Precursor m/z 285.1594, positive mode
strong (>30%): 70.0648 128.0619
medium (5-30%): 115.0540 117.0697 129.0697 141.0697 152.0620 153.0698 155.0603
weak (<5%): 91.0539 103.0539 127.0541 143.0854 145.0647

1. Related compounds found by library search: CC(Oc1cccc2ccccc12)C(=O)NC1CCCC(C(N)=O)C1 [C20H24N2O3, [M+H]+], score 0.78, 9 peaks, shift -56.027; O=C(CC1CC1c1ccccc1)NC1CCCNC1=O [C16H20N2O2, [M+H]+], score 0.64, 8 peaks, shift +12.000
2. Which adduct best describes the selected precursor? [M+H]+
3. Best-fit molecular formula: C17H20N2O2
4. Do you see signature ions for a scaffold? 70.0648 = pyrrolinium (proline/pyrrolidine immonium)
5. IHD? 9
6. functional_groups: amide; secondary amine; benzene ring; pyrrolidine; alkyne
7. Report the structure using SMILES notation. C#CCOC1Cc2ccccc2C1NC(=O)C1CCCN1
8. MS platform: Orbitrap ID-X
9. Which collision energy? NCE 60
